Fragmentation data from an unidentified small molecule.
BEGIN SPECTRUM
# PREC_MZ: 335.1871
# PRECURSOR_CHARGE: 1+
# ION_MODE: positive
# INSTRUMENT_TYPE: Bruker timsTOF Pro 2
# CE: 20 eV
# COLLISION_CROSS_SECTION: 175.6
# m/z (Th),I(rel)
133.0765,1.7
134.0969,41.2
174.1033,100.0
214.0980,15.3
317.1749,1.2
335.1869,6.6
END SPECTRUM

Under [M+H]+, neutral M equals 335.1871 - 1.0073 = 334.1798 Da.
There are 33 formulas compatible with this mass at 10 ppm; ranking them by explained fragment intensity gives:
C20H22N4O +1.4 ppm, 100%
C17H23FN4O2 -2.0 ppm, 100%
C18H27N2O2P -3.6 ppm, 100%
Tie-break: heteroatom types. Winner C20H22N4O (+1.4 ppm, RDBE 12); runner-up C17H23FN4O2 needs more element kinds.
Consistent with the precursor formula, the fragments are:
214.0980 C12H12N3O+, loss of C8H11N
174.1033 C10H12N3+, loss of C10H11NO
134.0969 C9H12N+, loss of C11H11N3O
Give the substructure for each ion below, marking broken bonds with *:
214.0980 *CC(=O)Nc1ccccc1-n1nccc1C
174.1033 *Nc1ccccc1-n1nccc1C
134.0969 *CNc1c(C)cccc1C
On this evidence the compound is 2-[(2,6-dimethylphenyl)amino]-N-[2-(5-methyl-1H-pyrazol-1-yl)phenyl]acetamide (C20H22N4O), SMILES Cc1cccc(C)c1NCC(=O)Nc1ccccc1-n1nccc1C.
